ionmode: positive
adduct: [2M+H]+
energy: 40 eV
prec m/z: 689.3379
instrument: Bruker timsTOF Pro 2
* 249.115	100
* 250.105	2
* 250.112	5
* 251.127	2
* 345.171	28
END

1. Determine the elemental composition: C18H21FN4O2
2. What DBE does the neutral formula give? 10
3. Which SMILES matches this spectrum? CC(C)c1nc(C(=O)NC2C=CC(CO)C2)nn1-c1cccc(F)c1
